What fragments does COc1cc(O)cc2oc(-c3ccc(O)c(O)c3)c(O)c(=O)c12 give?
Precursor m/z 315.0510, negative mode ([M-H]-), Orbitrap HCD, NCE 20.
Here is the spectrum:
strong (>30%): 315.0501
medium (5-30%): 165.0186 193.0133
